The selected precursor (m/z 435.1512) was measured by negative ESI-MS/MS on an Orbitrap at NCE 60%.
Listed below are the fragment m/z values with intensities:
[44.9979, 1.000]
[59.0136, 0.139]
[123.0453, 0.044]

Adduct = [M+HCOO]-
Neutral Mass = 390.1526
Precursor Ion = C18H27O12-
Fragments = 123.0453 C7H7O2-; 59.0136 C2H3O2-; 44.9979 CHO2-
Diagnostic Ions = 59.0136 = acetate or sugar cross-ring ion
Formula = C17H26O10
Rdbe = 5
Class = Lipids and lipid-like molecules > Prenol lipids
Np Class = Terpenoids / Monoterpenoids
Groups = ester; alcohol; glycoside
Smiles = C1(O)C(OC2OC=CC3(O)CCC(C)(OC(C)=O)C23)OC(CO)C(O)C1O
Name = reptoside
Main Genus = Ajuga
